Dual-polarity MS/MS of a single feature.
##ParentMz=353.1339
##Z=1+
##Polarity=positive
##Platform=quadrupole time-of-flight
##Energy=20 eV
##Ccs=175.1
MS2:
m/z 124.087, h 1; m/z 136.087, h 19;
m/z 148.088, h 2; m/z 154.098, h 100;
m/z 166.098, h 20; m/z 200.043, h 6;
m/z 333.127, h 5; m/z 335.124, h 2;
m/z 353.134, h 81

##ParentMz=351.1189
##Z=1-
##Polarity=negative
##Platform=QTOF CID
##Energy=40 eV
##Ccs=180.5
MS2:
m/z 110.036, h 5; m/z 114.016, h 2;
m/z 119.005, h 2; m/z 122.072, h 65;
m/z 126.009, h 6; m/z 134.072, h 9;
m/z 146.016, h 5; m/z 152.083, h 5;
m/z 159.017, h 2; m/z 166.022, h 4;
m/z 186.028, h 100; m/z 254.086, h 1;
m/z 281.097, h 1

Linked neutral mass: 352.1266 from 353.1339 as [M+H]+; 352.1262 from 351.1189 as [M-H]-
FORMULA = C15H15F3N6O
FRAGMENTS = from the [M-H]- precursor, 186.028 C7H3F3N3-, 152.083 C7H10N3O-, 134.072 C7H8N3-, 122.072 C6H8N3-, 110.036 C4H4N3O-
SMILES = Cc1nnc(C2OCCC2CNc2ccc(C(F)(F)F)c(C#N)n2)[nH]1
